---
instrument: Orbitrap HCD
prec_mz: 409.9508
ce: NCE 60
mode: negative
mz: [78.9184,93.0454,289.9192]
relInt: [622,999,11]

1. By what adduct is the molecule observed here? [M-H]-
2. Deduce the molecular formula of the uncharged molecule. C15H15Br2N3O
3. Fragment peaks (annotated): 93.0454 C5H5N2-; 78.9184 Br-
4. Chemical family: Benzenoids > Benzene and substituted derivatives
5. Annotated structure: CC(C)c1cc(Br)c(NC(=O)Nc2cccnc2)c(Br)c1
